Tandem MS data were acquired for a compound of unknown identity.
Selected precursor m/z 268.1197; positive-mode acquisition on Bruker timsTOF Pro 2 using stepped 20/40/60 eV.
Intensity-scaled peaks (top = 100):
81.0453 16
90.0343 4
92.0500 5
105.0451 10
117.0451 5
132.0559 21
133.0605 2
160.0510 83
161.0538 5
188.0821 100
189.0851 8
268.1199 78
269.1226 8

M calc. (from [M+H]+): 268.1197 - 1.0073 = 267.1124 Da
Even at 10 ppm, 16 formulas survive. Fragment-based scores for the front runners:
C6H15ClFN9 +0.5 ppm, 47%
C14H13N5O +1.5 ppm, 91%
C11H14FN5O2 -2.7 ppm, 91%
C12H18N3O2P -4.6 ppm, 91%
C13H18ClN3O -5.3 ppm, 23%
Coverage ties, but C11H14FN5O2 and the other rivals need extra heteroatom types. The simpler C14H13N5O is right (+1.5 ppm; RDBE 11).
Product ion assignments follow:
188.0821 C10H10N3O+, loss of C4H4N2
160.0510 C8H6N3O+, loss of C6H8N2
132.0559 C7H6N3+, loss of C7H8N2O
117.0451 C7H5N2+, loss of C7H9N3O
81.0453 C4H5N2+, loss of C10H9N3O
Substructure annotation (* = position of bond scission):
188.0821 *C(=O)Nc1nc2ccccc2n1CC
160.0510 *C(=O)Nc1nc2ccccc2n1*
132.0559 *Nc1nc2ccccc2n1*
117.0451 *c1nc2ccccc2n1*
Pretty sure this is N-(1-ethyl-1H-1,3-benzodiazol-2-yl)pyrimidine-4-carboxamide, C14H13N5O, SMILES CCn1c(NC(=O)c2ccncn2)nc2ccccc21.
